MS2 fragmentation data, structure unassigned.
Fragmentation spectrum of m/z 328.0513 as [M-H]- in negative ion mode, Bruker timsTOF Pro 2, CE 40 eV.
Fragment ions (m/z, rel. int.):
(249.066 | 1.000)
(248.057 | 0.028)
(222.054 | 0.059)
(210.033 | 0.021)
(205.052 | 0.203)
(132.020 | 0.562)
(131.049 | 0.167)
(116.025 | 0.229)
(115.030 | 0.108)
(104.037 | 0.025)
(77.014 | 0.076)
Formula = C14H11N5O3S
Smiles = CS(=O)(=O)Nc1cccc(-c2noc(-c3cc(C#N)c[nH]3)n2)c1
